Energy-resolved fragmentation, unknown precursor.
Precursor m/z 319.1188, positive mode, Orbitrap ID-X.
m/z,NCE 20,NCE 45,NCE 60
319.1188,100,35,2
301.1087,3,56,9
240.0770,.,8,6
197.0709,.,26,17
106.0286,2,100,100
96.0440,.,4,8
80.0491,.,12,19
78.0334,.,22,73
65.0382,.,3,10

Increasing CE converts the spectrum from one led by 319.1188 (C18H15N4O2+) to one led by 106.0286 (C6H4NO+).
Adduct	[M+H]+
Formula	C18H14N4O2
Smiles	O=C(Nc1ccccc1NC(=O)c1cccnc1)c1cccnc1
